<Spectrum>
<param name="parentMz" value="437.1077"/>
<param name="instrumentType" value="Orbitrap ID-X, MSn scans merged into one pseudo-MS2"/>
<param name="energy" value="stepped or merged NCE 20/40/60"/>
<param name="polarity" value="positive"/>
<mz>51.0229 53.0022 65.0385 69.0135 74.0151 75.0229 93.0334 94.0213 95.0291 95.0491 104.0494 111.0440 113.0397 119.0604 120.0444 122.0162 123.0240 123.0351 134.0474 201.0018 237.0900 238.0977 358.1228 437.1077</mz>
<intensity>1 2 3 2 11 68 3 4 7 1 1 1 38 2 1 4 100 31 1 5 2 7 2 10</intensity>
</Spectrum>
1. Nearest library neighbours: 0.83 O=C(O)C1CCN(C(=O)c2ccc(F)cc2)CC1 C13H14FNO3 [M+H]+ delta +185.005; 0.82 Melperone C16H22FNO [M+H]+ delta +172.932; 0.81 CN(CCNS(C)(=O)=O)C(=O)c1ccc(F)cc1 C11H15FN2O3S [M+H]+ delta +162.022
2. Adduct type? [M+H]+
3. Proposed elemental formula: C22H17FN4O3S
4. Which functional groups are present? amide; sulfone; benzene ring; aryl fluoride
5. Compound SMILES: CS(=O)(=O)c1ccc(F)c(C(=O)Nc2ccc(-c3nc(-c4ccccc4)n[nH]3)cc2)c1
